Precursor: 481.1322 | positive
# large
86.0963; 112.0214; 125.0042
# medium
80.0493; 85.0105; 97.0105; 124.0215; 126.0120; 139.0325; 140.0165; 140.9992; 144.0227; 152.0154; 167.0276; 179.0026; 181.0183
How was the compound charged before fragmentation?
[M]+
Elemental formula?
C19H25N6O5S2+
Precursor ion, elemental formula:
C19H25N6O5S2+
Tentative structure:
CON=C(C(=O)NC1C(=O)N2C(C(=O)O)=C(C[N+]3(C)CCCC3)CSC12)c1csc(N)n1
Identified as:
cefepime
Instrument:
Orbitrap ID-X
Collision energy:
NCE 60
